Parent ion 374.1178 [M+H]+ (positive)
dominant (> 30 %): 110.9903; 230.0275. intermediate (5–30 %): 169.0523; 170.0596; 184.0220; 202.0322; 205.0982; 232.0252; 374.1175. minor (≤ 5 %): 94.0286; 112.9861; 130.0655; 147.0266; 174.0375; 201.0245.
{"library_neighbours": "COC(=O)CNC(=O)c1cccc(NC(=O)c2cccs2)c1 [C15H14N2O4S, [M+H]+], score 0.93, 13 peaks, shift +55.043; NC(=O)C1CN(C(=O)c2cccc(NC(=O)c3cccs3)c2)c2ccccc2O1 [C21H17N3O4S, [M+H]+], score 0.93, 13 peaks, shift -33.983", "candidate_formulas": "C18H19N3O4S (+2.4 ppm), C14H23F3NO3PS (+4.5 ppm), C19H12FN7O (+4.8 ppm), C18H16FN3O5 (+8.4 ppm); 111 CHNOPSFCl formulas within 10 ppm", "formula": "C18H19N3O4S", "fragments": "230.0275 C12H8NO2S+; 205.0982 C11H13N2O2+; 202.0322 C11H8NOS+; 184.0220 C11H6NS+; 110.9903 C5H3OS+", "smiles": "CNC(=O)C1CN(C(=O)c2cccc(NC(=O)c3cccs3)c2)CCO1", "instrument": "Bruker timsTOF Pro 2", "collision_energy": "20/40/60 eV combined", "ccs": "186.5"}
